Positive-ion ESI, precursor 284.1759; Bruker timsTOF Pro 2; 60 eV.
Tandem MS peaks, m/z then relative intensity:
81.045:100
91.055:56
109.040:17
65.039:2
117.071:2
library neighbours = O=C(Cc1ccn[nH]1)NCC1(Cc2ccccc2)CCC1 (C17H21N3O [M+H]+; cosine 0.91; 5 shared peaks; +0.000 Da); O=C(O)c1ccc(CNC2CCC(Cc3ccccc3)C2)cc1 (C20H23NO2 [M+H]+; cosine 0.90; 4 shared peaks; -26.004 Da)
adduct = [M+H]+
candidate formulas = C17H21N3O (+0.6 ppm), C16H26ClNO (-5.9 ppm), C11H26ClN3O3 (+8.3 ppm); 15 CHNOPSFCl formulas within 10 ppm
formula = C17H21N3O
fragments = 109.040 C5H5N2O+, 91.055 C7H7+, 81.045 C4H5N2+
groups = amide, benzene ring, pyrazole
smiles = O=C(Cc1ccn[nH]1)NC1(Cc2ccccc2)CCCC1
name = N-(1-benzylcyclopentyl)-2-(1H-pyrazol-5-yl)acetamide
